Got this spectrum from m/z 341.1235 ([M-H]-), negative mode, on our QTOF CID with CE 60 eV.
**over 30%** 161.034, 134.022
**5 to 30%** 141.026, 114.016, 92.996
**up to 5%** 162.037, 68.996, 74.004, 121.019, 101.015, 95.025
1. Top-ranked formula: C15H17F3N4O2
2. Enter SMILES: Cc1noc(C2CC(O)C(CNc3cc(C(F)(F)F)ccn3)C2)n1
